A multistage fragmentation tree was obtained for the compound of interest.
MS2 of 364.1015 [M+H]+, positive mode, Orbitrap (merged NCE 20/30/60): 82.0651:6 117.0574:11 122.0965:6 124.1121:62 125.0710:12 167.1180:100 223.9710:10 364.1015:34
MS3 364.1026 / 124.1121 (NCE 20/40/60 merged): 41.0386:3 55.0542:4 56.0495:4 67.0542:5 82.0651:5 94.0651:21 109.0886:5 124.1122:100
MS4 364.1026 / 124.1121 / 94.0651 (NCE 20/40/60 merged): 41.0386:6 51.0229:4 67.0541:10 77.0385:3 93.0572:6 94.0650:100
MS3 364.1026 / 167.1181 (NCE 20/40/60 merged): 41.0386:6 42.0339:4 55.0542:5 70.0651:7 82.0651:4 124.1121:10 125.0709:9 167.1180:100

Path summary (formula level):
C17H23BrN3O+, minus C9H9BrN2O gives C8H14N+, minus C2H6 gives C6H8N+
C17H23BrN3O+, minus C8H8BrN gives C9H15N2O+
- Formula: C17H22BrN3O
- What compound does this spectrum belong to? 5-bromo-N-(1-cyclopropyl-4-methylpyrrolidin-3-yl)-2,3-dihydro-1H-isoindole-2-carboxamide
- Structure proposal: CC1CN(C2CC2)CC1NC(=O)N1Cc2ccc(Br)cc2C1
